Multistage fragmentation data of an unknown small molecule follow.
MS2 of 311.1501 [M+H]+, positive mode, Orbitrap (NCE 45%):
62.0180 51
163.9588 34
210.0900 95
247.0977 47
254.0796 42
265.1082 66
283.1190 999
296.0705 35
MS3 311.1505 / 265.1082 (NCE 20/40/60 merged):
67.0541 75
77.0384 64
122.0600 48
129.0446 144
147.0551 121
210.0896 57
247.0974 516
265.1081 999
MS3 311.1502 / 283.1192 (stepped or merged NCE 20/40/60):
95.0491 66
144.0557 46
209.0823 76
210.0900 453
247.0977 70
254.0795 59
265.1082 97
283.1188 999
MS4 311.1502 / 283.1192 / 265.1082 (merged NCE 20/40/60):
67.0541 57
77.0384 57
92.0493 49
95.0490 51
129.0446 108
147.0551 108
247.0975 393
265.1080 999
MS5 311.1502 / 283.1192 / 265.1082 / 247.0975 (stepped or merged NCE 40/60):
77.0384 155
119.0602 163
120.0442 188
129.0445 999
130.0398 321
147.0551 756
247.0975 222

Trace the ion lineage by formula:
C17H19N4O2+, minus C2H6O gives C15H13N4O+
C17H19N4O2+, minus C2H4 gives C15H15N4O2+, minus H2O gives C15H13N4O+, minus H2O gives C15H11N4+
1. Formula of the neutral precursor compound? C17H18N4O2
2. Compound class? Azoles / Triazoles
3. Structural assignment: O(CC)C(=O)c1cnc2nc(-c3ccccc3)nn2c1CCC
